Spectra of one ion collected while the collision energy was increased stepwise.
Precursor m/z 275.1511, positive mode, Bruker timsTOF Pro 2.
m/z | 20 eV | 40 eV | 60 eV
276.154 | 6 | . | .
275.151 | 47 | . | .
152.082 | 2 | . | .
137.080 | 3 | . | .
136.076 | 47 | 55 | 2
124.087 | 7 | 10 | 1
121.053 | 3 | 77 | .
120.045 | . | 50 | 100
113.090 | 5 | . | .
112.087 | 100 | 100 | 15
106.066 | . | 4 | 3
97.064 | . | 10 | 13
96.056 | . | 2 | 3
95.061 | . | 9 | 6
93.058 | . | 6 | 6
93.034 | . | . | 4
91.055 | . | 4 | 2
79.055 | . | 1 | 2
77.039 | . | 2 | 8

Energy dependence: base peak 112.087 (C5H10N3+) at low CE -> 120.045 (C7H6NO+) at high CE.
Q: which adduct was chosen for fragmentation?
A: [M+H]+
Q: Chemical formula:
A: C14H18N4O2
Q: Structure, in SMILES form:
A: COc1ccccc1NCC(=O)Nc1cc(C)nn1C
Q: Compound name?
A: N-(1,3-dimethyl-1H-pyrazol-5-yl)-2-[(2-methoxyphenyl)amino]acetamide
